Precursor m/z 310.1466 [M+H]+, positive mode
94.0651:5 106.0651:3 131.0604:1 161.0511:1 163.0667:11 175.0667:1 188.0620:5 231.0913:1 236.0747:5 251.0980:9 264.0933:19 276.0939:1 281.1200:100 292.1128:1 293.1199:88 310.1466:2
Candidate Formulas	C17H16FN5 (+1.1 ppm), C16H23NO3S (-1.8 ppm), C16H21ClFN3 (-4.8 ppm); 12 CHNOPSFCl formulas within 5 ppm
Formula	C17H16FN5
Fragments	293.1199 C17H14FN4+; 281.1200 C16H14FN4+; 264.0933 C16H11FN3+
Neutral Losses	H3N (ammonia) to 293.1199
Smiles	NCc1ccc(Nc2ncc(F)c(Nc3ccccc3)n2)cc1
Instrument	Orbitrap ID-X
Collision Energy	NCE 45
